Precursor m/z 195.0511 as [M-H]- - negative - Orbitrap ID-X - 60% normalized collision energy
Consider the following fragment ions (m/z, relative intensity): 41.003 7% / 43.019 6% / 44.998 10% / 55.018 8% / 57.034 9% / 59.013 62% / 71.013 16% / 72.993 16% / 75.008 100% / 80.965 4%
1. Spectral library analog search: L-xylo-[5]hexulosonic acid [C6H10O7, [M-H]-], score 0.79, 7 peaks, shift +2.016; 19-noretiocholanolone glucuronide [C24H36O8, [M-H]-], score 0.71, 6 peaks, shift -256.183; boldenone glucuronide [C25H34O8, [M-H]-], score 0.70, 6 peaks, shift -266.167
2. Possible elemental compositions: C6H12O7 (+0.4 ppm), C7H11ClF2N2 (+2.5 ppm), C7H16O2S2 (-4.1 ppm)
3. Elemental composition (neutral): C6H12O7
4. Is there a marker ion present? 59.013 = acetate or sugar cross-ring ion
5. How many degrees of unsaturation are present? 1
6. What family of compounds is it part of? Organooxygen compounds / Carbohydrates and carbohydrate conjugates
7. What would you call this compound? gluconic acid
8. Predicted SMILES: O=C(O)C(O)C(O)C(O)C(O)CO
9. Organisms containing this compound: Escherichia coli, Arabidopsis thaliana, Vicia faba, Penicillium expansum and 4 more
